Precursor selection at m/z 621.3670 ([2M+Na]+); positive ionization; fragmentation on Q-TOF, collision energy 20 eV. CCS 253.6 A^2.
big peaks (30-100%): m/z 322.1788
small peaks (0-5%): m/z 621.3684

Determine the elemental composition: C19H25NO2
Can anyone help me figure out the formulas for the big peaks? 322.1788 C19H25NNaO2+
